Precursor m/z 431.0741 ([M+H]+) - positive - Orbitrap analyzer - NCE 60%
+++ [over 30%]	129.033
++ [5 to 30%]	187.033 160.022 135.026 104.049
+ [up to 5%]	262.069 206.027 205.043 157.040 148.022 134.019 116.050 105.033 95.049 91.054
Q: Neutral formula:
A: C21H14N6OS2
Q: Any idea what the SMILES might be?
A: O=c1c(N=Nc2nccs2)c(-c2ccccc2)[nH]n1-c1nc(-c2ccccc2)cs1
Q: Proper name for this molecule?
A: BTSA1
